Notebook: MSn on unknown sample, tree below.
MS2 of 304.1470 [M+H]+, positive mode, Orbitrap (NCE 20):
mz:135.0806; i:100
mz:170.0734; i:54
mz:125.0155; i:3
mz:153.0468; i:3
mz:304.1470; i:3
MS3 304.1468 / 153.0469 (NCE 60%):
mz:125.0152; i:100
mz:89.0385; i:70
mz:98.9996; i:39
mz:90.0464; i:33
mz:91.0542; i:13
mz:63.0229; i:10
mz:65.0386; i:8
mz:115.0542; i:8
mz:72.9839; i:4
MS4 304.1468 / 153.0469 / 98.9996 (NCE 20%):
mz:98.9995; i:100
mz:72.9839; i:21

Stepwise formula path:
C18H23ClNO+, minus C9H13NO gives C9H10Cl+, minus C4H6 gives C5H4Cl+
Formula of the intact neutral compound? C18H22ClNO. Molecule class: Phenylpropylamines. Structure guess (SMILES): COc1cccc(C(C)NCCCc2ccccc2Cl)c1. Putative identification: Tecalcet.
